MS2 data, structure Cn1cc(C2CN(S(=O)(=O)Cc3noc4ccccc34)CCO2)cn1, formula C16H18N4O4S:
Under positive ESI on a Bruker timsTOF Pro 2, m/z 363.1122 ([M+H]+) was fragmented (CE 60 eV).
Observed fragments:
m/z 77.0390;11  80.0497;14  83.0608;3  92.0498;3  95.0609;19  102.0341;6  104.0499;5  105.0335;2  105.0453;9  107.0608;56  109.0763;35  111.0558;5  119.0609;16  120.0575;8  121.0635;14  132.0448;6  134.0719;6  136.0873;100  167.1059;3.
Collision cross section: 182.5
